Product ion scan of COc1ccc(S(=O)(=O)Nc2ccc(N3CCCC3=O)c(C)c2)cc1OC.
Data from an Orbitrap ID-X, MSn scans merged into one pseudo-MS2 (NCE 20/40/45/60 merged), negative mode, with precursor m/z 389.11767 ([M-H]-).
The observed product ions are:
84.04551  0.05
95.01365  0.06
196.06409  0.06
198.07970  0.07
210.05596  0.13
239.11898  0.35
267.11385  0.50
268.09783  0.07
294.10110  0.08
295.10877  0.62
309.12456  0.31
310.13228  0.65
345.09180  0.07
359.07110  0.08
373.08635  0.09
389.11781  1.00
